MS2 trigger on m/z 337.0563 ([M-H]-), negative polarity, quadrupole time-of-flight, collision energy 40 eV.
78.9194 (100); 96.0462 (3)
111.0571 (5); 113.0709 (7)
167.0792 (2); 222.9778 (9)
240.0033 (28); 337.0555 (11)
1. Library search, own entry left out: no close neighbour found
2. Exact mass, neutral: 338.0630
3. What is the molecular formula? C15H19BrN2O2
4. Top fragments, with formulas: 240.0033 C10H11BrNO-; 222.9778 C10H8BrO-; 113.0709 C5H9N2O-; 111.0571 C5H7N2O-; 78.9194 Br-
5. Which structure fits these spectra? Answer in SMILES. Cc1cc(CCC(=O)NC2CCC(=O)NC2)ccc1Br
6. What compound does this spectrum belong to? 3-(4-bromo-3-methylphenyl)-N-(6-oxopiperidin-3-yl)propanamide
